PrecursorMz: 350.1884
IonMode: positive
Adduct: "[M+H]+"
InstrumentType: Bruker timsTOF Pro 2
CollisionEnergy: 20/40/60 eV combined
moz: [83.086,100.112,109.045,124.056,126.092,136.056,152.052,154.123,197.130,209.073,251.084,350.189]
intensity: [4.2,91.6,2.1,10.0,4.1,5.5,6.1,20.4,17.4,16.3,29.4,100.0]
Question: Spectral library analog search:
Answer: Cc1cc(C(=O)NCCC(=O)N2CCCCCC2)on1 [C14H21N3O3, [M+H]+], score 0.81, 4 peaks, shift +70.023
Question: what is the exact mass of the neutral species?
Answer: 349.1802
Question: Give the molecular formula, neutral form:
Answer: C18H24FN3O3
Question: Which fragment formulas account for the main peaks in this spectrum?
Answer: 251.084 C12H12FN2O3+, 209.073 C10H10FN2O2+, 154.123 C9H16NO+, 124.056 C7H7FN+, 100.112 C6H14N+
Question: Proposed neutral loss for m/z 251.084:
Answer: C6H13N
Question: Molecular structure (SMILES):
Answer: Cc1ccc(NC(=O)C(=O)NCCC(=O)N2CCCCC2C)cc1F
